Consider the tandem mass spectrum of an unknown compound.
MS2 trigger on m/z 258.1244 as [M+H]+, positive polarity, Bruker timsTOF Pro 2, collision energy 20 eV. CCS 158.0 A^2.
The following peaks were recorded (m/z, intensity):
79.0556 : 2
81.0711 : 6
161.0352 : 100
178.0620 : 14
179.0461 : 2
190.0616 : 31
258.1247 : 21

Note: [M+H]+ assumed; M = 258.1244 - 1.0073 = 257.1171 Da.
formula_candidates=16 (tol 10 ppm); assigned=C14H15N3O2; error=+2.7 ppm; rdbe=9
Which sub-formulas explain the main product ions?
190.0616 C9H8N3O2+, loss of C5H8
178.0620 C8H8N3O2+, loss of C6H8
161.0352 C8H5N2O2+, loss of C6H11N
81.0711 C6H9+, loss of C8H7N3O2
Identified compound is 3-[5-(furan-2-yl)-1H-pyrazole-3-carbonyl]-3-azabicyclo[4.1.0]heptane; C14H15N3O2; O=C(c1cc(-c2ccco2)[nH]n1)N1CCC2CC2C1
